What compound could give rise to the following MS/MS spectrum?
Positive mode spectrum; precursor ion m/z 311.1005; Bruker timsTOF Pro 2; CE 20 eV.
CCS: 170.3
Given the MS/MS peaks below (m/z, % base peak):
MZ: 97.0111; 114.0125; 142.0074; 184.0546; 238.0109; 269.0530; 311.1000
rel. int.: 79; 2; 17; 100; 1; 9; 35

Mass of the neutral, [M+H]+ basis: 311.1005 - 1.0073 = 310.0932 Da
Elemental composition C13H18N4OS2 (+3.3 ppm, RDBE 7), picked from 59 formulas within 10 ppm.
Can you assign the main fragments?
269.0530 C10H13N4OS2+, loss of propene (C3H6)
184.0546 C7H10N3OS+, loss of C6H9NS
142.0074 C4H4N3OS+, loss of C9H15NS
97.0111 C5H5S+, loss of C8H14N4OS
Which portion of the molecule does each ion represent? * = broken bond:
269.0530 *n1cnnc1SCC(=O)N(C)Cc1cccs1
184.0546 *C(=O)CSc1nncn1C(C)C
142.0074 *C(=O)CSc1nncn1*
97.0111 *Cc1cccs1
Structure: C(C)(C)n1cnnc1SCC(=O)N(C)Cc1cccs1 (C13H18N4OS2).
